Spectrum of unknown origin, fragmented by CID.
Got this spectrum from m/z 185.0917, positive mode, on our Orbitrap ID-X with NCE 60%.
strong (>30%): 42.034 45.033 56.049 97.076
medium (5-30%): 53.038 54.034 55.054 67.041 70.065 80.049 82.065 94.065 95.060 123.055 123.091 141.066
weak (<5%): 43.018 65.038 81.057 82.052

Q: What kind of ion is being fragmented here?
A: [M+H]+
Q: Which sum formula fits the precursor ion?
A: C8H13N2O3+
Q: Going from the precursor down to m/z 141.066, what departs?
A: C2H4O
Q: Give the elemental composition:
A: C8H12N2O3
Q: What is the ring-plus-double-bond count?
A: 4
Q: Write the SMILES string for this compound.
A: Cc1nn(CCO)c(C)c1C(=O)O
Q: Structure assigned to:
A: 1-(2-hydroxyethyl)-3,5-dimethyl-1H-pyrazole-4-carboxylic acid
